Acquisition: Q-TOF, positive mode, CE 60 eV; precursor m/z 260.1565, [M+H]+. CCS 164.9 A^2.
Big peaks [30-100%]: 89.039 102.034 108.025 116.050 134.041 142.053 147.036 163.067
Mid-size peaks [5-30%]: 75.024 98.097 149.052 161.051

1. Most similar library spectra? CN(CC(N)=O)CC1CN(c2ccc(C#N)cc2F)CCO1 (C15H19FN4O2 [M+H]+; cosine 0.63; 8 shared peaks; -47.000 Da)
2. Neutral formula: C15H18FN3
3. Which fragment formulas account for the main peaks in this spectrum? 116.050 C8H6N+, 108.025 C6H3FN+, 102.034 C7H4N+
4. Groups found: tertiary amine, aniline nitrogen, nitrile, benzene ring, piperidine, piperazine, aryl fluoride
5. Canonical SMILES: N#Cc1ccc(N2CCN3CCCCC3C2)c(F)c1
6. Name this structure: 3-fluoro-4-{octahydro-1H-pyrido[1,2-a]pyrazin-2-yl}benzonitrile
